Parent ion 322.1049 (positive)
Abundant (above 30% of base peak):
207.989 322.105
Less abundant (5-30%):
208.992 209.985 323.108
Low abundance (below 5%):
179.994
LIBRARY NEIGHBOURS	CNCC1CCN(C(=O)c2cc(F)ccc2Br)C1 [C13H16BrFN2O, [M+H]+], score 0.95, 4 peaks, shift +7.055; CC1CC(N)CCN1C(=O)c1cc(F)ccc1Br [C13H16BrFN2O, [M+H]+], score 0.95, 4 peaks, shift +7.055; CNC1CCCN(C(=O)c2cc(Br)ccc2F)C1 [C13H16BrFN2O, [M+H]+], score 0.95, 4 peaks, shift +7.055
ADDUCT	[M+H]+
CANDIDATE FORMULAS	C15H19N3OS2 (+2.1 ppm), C20H16FNS (-3.5 ppm), C14H16ClN5O2 (-5.1 ppm), C9H19ClF3N5S (-8.0 ppm); 62 CHNOPSFCl formulas within 10 ppm
FORMULA	C15H19N3OS2
FRAGMENTS	207.989 C9H6NOS2+
GROUPS	amide, tertiary amine, piperazine, thiophene, thiazole
SMILES	Cc1nc(-c2ccsc2)sc1C(=O)N1CCN(C)CC1C
INSTRUMENT	Bruker timsTOF Pro 2
COLLISION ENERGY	20 eV
CCS	179.4
